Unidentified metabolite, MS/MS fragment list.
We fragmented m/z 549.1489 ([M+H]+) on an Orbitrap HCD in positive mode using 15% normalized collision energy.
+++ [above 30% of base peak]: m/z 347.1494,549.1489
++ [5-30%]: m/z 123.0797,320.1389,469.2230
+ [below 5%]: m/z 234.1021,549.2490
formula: C28H29BrN4O3
smiles: CCOC(=O)C(Cc1ccc(Nc2nccc3ccncc23)cc1)NC1=C(Br)C(=O)C12CCCCC2
name: Zaurategrast ethyl ester
